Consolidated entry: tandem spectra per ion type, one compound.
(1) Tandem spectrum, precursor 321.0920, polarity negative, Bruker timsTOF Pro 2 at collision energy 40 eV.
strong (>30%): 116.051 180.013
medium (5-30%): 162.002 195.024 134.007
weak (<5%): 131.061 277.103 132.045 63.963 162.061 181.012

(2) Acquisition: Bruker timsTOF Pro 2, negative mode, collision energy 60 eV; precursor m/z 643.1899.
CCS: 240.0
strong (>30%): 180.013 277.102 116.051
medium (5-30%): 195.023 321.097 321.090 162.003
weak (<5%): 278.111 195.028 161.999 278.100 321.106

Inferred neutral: 322.0993 from 321.0920 as [M-H]-; 322.0986 from 643.1899 as [2M-H]-
1. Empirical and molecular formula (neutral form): C15H18N2O4S
2. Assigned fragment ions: from the [M-H]- precursor, 195.024 C8H7N2O2S-; 180.013 C8H6NO2S-; 162.002 C8H4NOS-; 134.007 C7H4NS-; 116.051 C8H6N-
3. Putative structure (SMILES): Cc1ccc(C#N)cc1S(=O)(=O)N1CCC(C(=O)O)C(C)C1
